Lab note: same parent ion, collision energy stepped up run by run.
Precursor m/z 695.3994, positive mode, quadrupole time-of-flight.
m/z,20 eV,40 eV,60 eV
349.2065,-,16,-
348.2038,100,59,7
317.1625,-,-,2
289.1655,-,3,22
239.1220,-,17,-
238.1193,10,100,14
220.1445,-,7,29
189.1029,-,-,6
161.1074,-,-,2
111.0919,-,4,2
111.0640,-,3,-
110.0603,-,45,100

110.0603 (C6H8NO+) becomes the base peak at high energy, while 348.2038 (C17H26N5O3+) holds that role at low energy.
ADDUCT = [2M+H]+
FRAGMENTS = 348.2038 C17H26N5O3+, 289.1655 C15H21N4O2+, 238.1193 C11H16N3O3+, 220.1445 C12H18N3O+, 110.0603 C6H8NO+
FORMULA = C17H25N5O3
SMILES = Cc1nn(C)c(C)c1C1C(CN2C(=O)NC(C)(C)C2=O)CC(=O)N1C
